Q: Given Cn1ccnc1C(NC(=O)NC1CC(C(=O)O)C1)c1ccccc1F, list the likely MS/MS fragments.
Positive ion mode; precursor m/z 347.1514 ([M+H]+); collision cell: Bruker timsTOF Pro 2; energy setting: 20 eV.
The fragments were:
mz,intensity
189.0829,100
206.1096,37
232.0885,56
347.1522,11
CCS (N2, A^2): 178.5
